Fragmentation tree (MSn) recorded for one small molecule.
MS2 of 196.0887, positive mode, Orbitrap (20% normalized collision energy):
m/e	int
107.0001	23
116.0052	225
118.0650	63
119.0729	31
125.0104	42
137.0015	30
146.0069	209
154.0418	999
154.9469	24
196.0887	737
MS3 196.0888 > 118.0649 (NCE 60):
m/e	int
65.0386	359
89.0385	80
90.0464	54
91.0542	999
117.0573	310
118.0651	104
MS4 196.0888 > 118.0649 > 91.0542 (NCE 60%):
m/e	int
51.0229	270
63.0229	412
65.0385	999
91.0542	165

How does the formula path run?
C11H15ClN+ -(C3H7Cl)-> C8H8N+ -(CHN)-> C7H7+
Adduct	[M+H-H2O]+
Formula	C11H16ClNO
Class	Benzene and substituted derivatives / Halobenzenes
Name	Clorprenaline
Smiles	CC(C)NCC(O)c1ccccc1Cl
